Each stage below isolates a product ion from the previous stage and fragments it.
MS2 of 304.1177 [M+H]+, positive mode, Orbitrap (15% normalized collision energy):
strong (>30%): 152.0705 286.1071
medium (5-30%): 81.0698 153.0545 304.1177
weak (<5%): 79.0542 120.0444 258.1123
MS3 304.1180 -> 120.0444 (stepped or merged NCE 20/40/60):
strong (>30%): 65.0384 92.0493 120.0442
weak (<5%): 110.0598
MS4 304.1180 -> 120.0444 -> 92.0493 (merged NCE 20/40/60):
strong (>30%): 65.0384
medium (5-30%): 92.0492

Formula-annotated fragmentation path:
C16H18NO5+ -(C9H12O4)-> C7H6NO+ -(CO)-> C6H6N+
1. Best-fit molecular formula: C16H17NO5
2. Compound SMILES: O=C(OC)c1ccc(NC(=O)C2CC=CCC2C(=O)O)cc1
